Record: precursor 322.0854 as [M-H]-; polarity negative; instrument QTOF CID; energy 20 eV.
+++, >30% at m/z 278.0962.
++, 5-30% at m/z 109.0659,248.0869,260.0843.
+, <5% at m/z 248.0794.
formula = C16H18ClNO4
fragments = 278.0962 C15H17ClNO2-, 248.0869 C14H15ClNO-, 109.0659 C7H9O-
neutral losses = CO2 (carbon dioxide) to 278.0962
groups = carboxylic acid, amide, benzene ring, aryl chloride
smiles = O=C(O)C(NC(=O)C1CC12CCOCC2)c1ccc(Cl)cc1
